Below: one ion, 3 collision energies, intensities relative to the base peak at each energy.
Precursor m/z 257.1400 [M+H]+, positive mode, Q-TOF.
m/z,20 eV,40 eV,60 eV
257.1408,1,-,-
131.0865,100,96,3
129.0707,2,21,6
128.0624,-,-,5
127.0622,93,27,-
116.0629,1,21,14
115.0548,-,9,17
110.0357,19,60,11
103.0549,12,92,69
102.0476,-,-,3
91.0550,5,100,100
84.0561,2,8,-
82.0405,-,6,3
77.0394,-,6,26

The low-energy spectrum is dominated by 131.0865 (C10H11+), the high-energy spectrum by 91.0550 (C7H7+).
Fragment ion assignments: 131.0865 C10H11+, 129.0707 C10H9+, 127.0622 C4H7N4O+, 116.0629 C9H8+, 115.0548 C9H7+, 110.0357 C4H4N3O+, 103.0549 C8H7+, 91.0550 C7H7+
What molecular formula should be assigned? C14H16N4O
Structure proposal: O=C(Nc1cn[nH]c1)NC1(c2ccccc2)CCC1
